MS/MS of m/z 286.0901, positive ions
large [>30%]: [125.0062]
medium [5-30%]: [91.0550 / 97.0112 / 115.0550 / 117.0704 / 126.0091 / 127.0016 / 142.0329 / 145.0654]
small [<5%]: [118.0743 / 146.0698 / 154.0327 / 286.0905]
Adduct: [M+H-H2O]+
Neutral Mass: 303.0929
Candidate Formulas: C16H17NO3S (+1.6 ppm), C13H18FNO4S (-2.2 ppm), C8H16ClF2N5O3 (+8.0 ppm); 45 CHNOPSFCl formulas within 10 ppm
Formula: C16H17NO3S
Fragments: 145.0654 C10H9O+, 125.0062 C6H5OS+, 117.0704 C9H9+, 115.0550 C9H7+, 97.0112 C5H5S+
Smiles: Cc1ccsc1C(=O)NCC(Cc1ccccc1)C(=O)O
Name: 2-benzyl-3-[(3-methylthiophen-2-yl)formamido]propanoic acid
Instrument: Bruker timsTOF Pro 2
Collision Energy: 20/40/60 eV combined
Ccs: 159.3
